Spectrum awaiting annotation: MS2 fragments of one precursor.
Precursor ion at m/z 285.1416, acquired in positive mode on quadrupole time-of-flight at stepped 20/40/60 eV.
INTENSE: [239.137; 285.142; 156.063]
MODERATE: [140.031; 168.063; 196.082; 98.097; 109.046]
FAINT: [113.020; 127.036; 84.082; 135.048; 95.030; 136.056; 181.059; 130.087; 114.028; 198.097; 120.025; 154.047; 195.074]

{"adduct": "[M+H]+", "formula": "C14H18F2N2O2", "smiles": "CCC(C(=O)O)N1CCN(c2cc(F)ccc2F)CC1"}
